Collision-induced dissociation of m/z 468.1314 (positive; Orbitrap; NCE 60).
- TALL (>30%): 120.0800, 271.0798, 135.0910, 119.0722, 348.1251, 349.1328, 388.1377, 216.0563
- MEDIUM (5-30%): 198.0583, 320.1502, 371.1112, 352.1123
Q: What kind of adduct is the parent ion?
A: [M+H]+
Q: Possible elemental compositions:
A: C20H20F3N5O3S (+0.5 ppm), C17H27ClN3O8P (+3.6 ppm), C15H31Cl2N3O7S (-4.0 ppm); 155 CHNOPSFCl formulas within 5 ppm
Q: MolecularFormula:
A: C20H20F3N5O3S
Q: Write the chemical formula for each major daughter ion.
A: 388.1377 C19H17F3N5O+; 371.1112 C19H14F3N4O+; 348.1251 C19H15FN5O+; 320.1502 C18H18N5O+; 198.0583 C9H12NO2S+
Q: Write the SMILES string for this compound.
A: c1c(CNc2nc(Nc3ccc(O)cc3)ncc2C(F)(F)F)cccc1N(C)S(C)(=O)=O
